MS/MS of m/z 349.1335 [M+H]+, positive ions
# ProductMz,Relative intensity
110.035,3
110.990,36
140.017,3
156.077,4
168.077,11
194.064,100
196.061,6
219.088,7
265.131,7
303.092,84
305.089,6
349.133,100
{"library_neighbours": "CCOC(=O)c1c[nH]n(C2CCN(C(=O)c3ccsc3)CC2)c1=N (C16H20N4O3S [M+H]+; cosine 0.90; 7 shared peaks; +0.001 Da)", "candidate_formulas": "C24H16N2O (-0.1 ppm), C16H20N4O3S (+1.8 ppm), C13H18F2N4O5 (+4.9 ppm); 88 CHNOPSFCl formulas within 10 ppm", "formula": "C16H20N4O3S", "precursor_ion": "C16H21N4O3S+", "fragments": "303.092 C14H15N4O2S+; 194.064 C10H12NOS+; 110.990 C5H3OS+", "rdbe": "9", "groups": "ester, amide, piperidine, thiophene, pyrazole", "smiles": "s1cccc1C(=O)N1CCC(n2[nH]cc(C(=O)OCC)c2=N)CC1", "instrument": "Bruker timsTOF Pro 2", "collision_energy": "20 eV", "ccs": "180.3"}
